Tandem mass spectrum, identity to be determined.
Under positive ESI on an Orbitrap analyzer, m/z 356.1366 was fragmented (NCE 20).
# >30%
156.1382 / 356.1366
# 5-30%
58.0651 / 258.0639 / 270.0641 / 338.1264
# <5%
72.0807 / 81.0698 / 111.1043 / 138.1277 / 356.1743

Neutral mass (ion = [M+H]+): 356.1366 - 1.0073 = 355.1293 Da.
Elemental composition C16H22ClN3O4 (-1.6 ppm, RDBE 7), picked from 35 formulas within 5 ppm.
MS2 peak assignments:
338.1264 C16H21ClN3O3+, loss of water (H2O)
270.0641 C11H13ClN3O3+, loss of C5H10O
258.0639 C10H13ClN3O3+, loss of C6H10O
156.1382 C9H18NO+, loss of C7H5ClN2O3
138.1277 C9H16N+, loss of C7H7ClN2O4
81.0698 C6H9+, loss of C10H14ClN3O4
58.0651 C3H8N+, loss of C13H15ClN2O4
Taken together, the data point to CC(C(=O)Nc1cc([N+](=O)[O-])ccc1Cl)N(C)CC1CCCC1O (C16H22ClN3O4).
